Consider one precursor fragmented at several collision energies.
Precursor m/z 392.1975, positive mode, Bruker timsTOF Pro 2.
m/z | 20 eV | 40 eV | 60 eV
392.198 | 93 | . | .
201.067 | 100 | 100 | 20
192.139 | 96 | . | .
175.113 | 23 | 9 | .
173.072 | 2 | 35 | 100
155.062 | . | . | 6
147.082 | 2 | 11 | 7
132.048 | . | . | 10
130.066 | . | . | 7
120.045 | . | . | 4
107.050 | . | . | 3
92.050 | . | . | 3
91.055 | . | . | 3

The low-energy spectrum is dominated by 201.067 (C11H9N2O2+), the high-energy spectrum by 173.072 (C10H9N2O+).
{"adduct": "[M+H]+", "formula": "C23H25N3O3", "smiles": "c1ccc2nc(CCC(=O)N3CCCC3c3ccc(OCC)cc3)[nH]c(=O)c2c1"}
